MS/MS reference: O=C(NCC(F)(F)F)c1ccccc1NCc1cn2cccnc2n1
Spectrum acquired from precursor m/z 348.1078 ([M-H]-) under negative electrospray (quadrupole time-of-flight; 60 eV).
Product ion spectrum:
92.025 27
100.032 45
118.042 55
141.045 29
145.041 100
156.033 37
169.041 22
177.047 35
